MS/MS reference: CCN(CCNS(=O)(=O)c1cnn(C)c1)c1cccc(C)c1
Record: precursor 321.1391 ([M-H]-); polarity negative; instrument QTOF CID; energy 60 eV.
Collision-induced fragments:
63.9625:7 <O2S->
64.9701:2 <HO2S->
65.0158:3 <C3HN2->
77.9663:23 <NO2S->
80.0375:2 <C4H4N2->
81.0462:100 <C4H5N2->
91.0556:2 <C7H7->
106.0672:43 <C7H8N->
130.0675:2 <C9H8N->
132.0830:26 <C9H10N->
134.0973:2 <C9H12N->
145.0082:16 <C4H5N2O2S->
